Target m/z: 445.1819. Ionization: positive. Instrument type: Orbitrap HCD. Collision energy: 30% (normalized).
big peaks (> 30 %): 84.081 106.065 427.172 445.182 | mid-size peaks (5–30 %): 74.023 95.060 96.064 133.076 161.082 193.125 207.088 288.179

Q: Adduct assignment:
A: [M+H]+
Q: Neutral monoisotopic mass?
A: 444.1735
Q: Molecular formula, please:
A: C25H30Cl2N2O
Q: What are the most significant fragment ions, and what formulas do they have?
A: 84.081 C5H10N+
Q: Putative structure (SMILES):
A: c1(Cl)cc(Cl)cc2c(C(O)C3CCCCN3)cc(C34CC5CC(CC(C5)C3)C4)nc12
